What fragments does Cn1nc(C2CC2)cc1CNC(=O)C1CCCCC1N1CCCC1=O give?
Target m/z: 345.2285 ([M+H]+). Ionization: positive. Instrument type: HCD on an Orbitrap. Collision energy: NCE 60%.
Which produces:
|peak_mz|Height|
|-----|-----|
|135.0914|20|
|121.0281|3|
|109.0645|100|
|94.0648|8|
|86.0597|15|
|81.0696|62|
|79.0539|8|
|67.0539|4|
